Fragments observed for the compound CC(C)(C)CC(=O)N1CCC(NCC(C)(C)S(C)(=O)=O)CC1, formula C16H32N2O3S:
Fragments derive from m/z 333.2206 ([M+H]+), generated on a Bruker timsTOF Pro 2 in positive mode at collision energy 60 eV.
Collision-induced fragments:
+++ (over 30%):
84.081 [C5H10N+]
++ (5 to 30%):
72.081 [C4H10N+],82.065 [C5H8N+],152.074 [C5H14NO2S+],112.112 [C7H14N+],100.112 [C6H14N+]
+ (up to 5%):
83.073 [C5H9N+],137.071 [C7H9N2O+]
Collision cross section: 180.5
